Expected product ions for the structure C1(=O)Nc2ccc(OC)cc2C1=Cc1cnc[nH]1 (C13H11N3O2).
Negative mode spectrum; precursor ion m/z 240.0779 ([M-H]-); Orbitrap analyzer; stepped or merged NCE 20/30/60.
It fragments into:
- abundant (over 30%): 224.0460, 225.0537, 240.0769
- less abundant (5 to 30%): 41.9981, 172.0149, 196.0512
- low abundance (up to 5%): 168.0565, 197.0351, 197.0586
